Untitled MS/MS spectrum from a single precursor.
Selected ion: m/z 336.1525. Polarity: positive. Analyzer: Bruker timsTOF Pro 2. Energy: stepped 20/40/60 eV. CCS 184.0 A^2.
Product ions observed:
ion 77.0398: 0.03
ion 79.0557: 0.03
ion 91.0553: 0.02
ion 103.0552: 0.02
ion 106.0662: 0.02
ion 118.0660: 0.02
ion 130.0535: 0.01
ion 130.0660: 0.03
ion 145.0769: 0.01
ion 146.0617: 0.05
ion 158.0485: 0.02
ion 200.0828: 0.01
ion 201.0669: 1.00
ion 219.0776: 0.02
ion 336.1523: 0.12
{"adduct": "[M+H]+", "formula": "C17H19F2N3O2", "name": "N-[1-(difluoromethyl)cyclopentyl]-1-(4-methylphenyl)-5-oxo-2,5-dihydro-1H-pyrazole-3-carboxamide", "smiles": "c1(=O)cc(C(=O)NC2(C(F)F)CCCC2)[nH]n1-c1ccc(C)cc1"}
